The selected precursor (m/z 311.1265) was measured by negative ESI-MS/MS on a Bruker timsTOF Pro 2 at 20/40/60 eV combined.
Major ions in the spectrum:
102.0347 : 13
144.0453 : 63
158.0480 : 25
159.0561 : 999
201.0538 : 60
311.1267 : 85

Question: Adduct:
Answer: [M-H]-
Question: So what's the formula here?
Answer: C15H16N6O2
Question: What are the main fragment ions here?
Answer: 201.0538 C8H5N6O-; 159.0561 C9H7N2O-; 144.0453 C9H6NO-
Question: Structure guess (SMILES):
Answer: N(C(=O)NCc1nncn1CC)c1cc(-c2ccccc2)on1
Question: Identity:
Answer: 3-[(4-ethyl-4H-1,2,4-triazol-3-yl)methyl]-1-(5-phenyl-1,2-oxazol-3-yl)urea
